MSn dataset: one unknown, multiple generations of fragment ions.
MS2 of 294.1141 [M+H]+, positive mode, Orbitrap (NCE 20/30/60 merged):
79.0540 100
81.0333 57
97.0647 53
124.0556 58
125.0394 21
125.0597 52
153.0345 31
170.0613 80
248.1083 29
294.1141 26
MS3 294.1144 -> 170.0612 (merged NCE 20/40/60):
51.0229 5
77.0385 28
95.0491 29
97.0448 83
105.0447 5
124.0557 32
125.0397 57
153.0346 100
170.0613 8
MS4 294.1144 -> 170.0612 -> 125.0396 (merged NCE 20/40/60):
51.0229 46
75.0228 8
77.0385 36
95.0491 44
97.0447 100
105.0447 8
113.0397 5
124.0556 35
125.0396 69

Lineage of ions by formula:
C15H17FNO4+ -(C7H8O2)-> C8H9FNO2+ -(CH3NO)-> C7H6FO+
So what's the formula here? C15H16FNO4. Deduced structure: O=C(NC(C(=O)O)c1ccccc1F)C1CC2CCC1O2.
